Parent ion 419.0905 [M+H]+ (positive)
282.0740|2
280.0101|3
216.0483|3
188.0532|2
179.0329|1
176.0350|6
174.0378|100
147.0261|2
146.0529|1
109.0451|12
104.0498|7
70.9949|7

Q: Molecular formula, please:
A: C20H19FN2O3S2
Q: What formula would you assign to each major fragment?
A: 109.0451 C7H6F+, 104.0498 C7H6N+
Q: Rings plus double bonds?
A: 12
Q: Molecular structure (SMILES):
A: CN(Cc1cccc(F)c1)C(=O)CS(=O)(=O)Cc1csc(-c2ccccc2)n1
Q: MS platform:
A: Bruker timsTOF Pro 2
Q: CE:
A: 40 eV
Q: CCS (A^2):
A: 186.5
